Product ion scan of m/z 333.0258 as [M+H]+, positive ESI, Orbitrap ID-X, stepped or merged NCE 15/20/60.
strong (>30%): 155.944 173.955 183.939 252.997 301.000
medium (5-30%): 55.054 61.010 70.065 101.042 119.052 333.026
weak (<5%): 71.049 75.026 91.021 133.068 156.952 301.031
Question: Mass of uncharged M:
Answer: 332.0194
Question: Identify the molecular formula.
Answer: C12H17BrN2O2S
Question: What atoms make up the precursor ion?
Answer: C12H18BrN2O2S+
Question: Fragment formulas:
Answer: 301.000 C11H14BrN2OS+, 252.997 C10H10BrN2O+, 183.939 C6H3BrNO+
Question: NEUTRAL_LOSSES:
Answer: CH4O (methanol) to 301.000
Question: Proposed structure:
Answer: COC(CCSC)CNC(=O)c1cncc(Br)c1
